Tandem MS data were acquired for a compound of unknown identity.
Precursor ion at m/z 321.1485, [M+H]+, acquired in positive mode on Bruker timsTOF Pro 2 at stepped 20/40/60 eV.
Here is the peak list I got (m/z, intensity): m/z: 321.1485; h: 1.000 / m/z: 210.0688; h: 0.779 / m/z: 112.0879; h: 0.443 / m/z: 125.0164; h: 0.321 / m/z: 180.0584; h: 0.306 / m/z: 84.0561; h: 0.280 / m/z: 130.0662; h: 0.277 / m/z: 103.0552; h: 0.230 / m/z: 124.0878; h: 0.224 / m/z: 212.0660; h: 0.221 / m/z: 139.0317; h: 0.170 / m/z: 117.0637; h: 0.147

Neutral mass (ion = [M+H]+): 321.1485 - 1.0073 = 320.1412 Da.
Elemental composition C16H21ClN4O (+2.6 ppm, RDBE 8), picked from 44 formulas within 10 ppm.
Interpreting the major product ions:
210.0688 C11H13ClNO+, loss of C5H9N3
180.0584 C10H11ClN+, loss of C6H11N3O
130.0662 C9H8N+, loss of C7H14ClN3O
125.0164 C7H6Cl+, loss of C9H16N4O; chlorobenzyl
112.0879 C5H10N3+, loss of C11H12ClNO
103.0552 C8H7+, loss of C8H15ClN4O
84.0561 C3H6N3+, loss of C13H16ClNO
Q: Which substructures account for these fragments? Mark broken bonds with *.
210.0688 *CN1CCOC(c2ccc(Cl)cc2)C1
125.0164 *C(*)c1ccc(Cl)cc1
112.0879 *c1c(C)nnn1CC
84.0561 *c1c(C)nnn1*
It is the C16H21ClN4O compound drawn as c1cc(Cl)ccc1C1CN(Cc2c(C)nnn2CC)CCO1.
